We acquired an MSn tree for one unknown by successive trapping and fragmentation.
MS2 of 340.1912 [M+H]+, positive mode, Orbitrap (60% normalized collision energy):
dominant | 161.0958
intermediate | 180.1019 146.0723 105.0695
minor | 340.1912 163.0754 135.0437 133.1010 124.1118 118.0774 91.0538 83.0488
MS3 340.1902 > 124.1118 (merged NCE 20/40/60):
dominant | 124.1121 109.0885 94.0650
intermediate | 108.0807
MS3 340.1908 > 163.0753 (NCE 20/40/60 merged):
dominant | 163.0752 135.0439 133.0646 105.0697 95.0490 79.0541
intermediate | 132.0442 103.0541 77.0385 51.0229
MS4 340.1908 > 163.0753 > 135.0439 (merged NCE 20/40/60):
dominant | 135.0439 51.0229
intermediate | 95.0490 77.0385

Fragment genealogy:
C21H26NO3+ -(C11H15NO)-> C10H11O2+ -(C2H4)-> C8H7O2+
{"formula": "C21H25NO3", "smiles": "CCCc1cc2c(cc1NC(=O)c1ccc(C(C)(C)C)cc1)OCO2"}
